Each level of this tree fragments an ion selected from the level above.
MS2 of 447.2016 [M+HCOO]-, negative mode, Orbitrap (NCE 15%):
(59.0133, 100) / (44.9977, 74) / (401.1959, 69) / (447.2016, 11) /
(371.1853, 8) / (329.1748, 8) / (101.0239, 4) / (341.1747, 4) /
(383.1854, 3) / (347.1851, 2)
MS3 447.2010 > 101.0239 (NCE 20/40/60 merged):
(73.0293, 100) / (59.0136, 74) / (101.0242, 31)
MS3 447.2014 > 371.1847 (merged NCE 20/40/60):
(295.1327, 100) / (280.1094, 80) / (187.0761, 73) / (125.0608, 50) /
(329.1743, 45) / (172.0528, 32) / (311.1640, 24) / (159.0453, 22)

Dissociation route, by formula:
C24H31O8- -(C20H26O5)-> C4H5O3-
C24H31O8- -(C2H4O3)-> C22H27O5-
Composition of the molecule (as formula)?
C23H30O6
Class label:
Steroids and steroid derivatives / Pregnane steroids
Name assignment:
prednisolone acetate
Any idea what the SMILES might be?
C12=CC(=O)C=CC1(C)C1C(O)CC3(C)C(CCC3(O)C(=O)COC(C)=O)C1CC2
